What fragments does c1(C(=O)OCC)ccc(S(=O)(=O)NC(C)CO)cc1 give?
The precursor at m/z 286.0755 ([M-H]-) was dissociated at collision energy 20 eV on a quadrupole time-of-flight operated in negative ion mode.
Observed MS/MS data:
**≤ 5 %** 284.061 / 213.022 / 149.060 / 137.025
**5–30 %** 228.033 / 222.114 / 220.099 / 164.072
**> 30 %** 286.076 / 165.056
